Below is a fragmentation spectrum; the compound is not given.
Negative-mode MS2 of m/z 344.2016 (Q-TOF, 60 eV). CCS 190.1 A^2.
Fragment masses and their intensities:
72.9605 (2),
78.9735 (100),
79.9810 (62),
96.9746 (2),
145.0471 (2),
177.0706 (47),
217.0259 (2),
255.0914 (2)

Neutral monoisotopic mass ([M-H]-): 344.2016 + 1.0073 = 345.2089 Da
How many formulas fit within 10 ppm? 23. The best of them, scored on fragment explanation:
C16H31N3O3S +0.8 ppm, 97%
C17H24FN7 +3.3 ppm, 23%
C9H28FN9O2S +5.2 ppm, 97%
C17H32NO4P +5.7 ppm, 74%
C12H27N9OS +8.5 ppm, 24%
Equal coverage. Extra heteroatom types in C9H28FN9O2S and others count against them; C16H31N3O3S stands (+0.8 ppm, RDBE 3).
Top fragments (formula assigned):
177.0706 C6H13N2O2S-, loss of C10H17NO
79.9810 H2NO2S-, loss of C16H28N2O
78.9735 HNO2S-, loss of C16H29N2O
Answer: C16H31N3O3S, CC(CC1CCCCC1)NC(=O)N1CCC(CS(N)(=O)=O)CC1
